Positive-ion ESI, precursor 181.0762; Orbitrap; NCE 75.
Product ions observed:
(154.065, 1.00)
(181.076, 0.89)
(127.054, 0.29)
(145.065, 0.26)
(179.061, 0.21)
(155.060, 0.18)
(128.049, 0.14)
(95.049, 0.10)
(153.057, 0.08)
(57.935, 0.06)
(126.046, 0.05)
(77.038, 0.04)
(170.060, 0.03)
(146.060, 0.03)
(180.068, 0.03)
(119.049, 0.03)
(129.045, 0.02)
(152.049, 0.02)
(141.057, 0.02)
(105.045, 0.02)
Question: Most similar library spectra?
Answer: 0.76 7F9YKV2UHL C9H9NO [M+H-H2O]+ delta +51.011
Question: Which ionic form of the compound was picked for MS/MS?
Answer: [M+H]+
Question: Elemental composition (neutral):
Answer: C12H8N2
Question: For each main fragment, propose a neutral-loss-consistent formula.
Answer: 180.068 C12H8N2+, 77.038 C6H5+
Question: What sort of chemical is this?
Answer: Phenanthrolines
Question: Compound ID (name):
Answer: 1,10-phenanthroline
Question: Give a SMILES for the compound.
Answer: c1cnc2c(c1)ccc1cccnc12
